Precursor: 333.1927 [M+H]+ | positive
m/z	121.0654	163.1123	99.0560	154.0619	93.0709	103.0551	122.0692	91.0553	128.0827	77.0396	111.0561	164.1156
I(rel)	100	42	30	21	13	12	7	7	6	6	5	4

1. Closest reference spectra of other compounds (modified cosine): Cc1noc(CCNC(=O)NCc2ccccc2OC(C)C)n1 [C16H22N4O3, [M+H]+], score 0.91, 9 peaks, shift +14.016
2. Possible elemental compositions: C17H24N4O3 (+1.8 ppm), C14H28ClF3N2O (+3.6 ppm), C16H29ClN2O3 (-3.8 ppm), C12H22F2N8O (-9.2 ppm); 26 CHNOPSFCl formulas within 10 ppm
3. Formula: C17H24N4O3
4. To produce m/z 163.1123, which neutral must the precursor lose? C6H10N4O2
5. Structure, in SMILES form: Cc1noc(CCNC(=O)NC(C)c2cccc(OC(C)C)c2)n1
6. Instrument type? Bruker timsTOF Pro 2
7. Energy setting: 40 eV
8. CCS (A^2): 182.4
